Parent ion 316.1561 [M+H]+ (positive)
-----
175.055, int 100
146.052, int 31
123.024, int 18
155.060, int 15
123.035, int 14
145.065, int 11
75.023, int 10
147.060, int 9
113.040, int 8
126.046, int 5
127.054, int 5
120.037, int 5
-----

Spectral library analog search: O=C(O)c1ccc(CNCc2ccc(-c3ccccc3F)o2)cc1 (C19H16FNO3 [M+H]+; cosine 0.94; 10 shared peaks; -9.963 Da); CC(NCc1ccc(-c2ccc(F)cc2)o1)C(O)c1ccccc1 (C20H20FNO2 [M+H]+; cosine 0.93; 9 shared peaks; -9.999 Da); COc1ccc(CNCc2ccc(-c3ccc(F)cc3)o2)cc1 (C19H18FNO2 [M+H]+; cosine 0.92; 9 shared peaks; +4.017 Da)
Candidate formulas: C16H26FNS2 (-0.8 ppm), C19H17N5 (+1.4 ppm), C9H26N5O3PS (-1.8 ppm), C16H18FN5O (-2.3 ppm), C10H26ClN5O2S (-2.4 ppm); 17 CHNOPSFCl formulas within 5 ppm
Elemental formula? C16H18FN5O
MS2 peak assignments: 175.055 C11H8FO+; 147.060 C10H8F+; 146.052 C10H7F+; 145.065 C10H9O+; 75.023 C6H3+
Resolved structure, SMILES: CCCCn1nnnc1NCc1ccc(-c2ccc(F)cc2)o1
Instrument: Orbitrap ID-X, MSn scans merged into one pseudo-MS2
Energy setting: NCE 15/20/40/60 merged
